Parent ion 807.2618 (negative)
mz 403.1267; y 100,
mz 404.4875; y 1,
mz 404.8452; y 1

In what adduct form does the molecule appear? [2M-H]-. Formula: C21H19F3N2O3. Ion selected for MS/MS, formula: C42H37F6N4O6-. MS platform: Bruker timsTOF Pro 2. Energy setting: 40 eV. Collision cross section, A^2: 279.0.
